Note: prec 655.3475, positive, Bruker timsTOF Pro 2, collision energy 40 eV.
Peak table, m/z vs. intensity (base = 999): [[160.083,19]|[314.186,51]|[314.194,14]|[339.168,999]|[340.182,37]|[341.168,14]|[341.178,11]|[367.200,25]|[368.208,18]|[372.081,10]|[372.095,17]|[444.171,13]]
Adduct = [2M+Na]+
Formula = C18H24N2O3
Fragments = 339.168 C18H24N2NaO3+
